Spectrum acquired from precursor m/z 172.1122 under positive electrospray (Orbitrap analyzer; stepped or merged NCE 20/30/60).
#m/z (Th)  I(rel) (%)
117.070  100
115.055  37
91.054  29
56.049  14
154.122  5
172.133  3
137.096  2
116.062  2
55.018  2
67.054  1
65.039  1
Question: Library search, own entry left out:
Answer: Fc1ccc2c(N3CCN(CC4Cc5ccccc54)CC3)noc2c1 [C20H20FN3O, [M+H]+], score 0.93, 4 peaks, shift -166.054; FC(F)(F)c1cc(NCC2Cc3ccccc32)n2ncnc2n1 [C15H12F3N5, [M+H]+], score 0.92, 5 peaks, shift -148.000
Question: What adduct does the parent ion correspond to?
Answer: [M+H]+
Question: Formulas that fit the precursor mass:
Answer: C12H13N (+0.7 ppm)
Question: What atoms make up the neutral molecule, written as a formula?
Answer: C12H13N
Question: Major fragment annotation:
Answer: 117.070 C9H9+, 115.055 C9H7+, 91.054 C7H7+, 56.049 C3H6N+
Question: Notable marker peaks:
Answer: 91.054 = benzyl/tropylium
Question: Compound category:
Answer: Indanes
Question: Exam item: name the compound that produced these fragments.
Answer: rasagiline
Question: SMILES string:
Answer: C#CCNC1CCc2ccccc21
